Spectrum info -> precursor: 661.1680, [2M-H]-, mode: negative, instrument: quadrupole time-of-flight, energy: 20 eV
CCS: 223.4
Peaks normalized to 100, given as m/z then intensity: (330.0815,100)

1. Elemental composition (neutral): C17H17NO4S
2. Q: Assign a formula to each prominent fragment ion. 330.0815 C17H16NO4S-
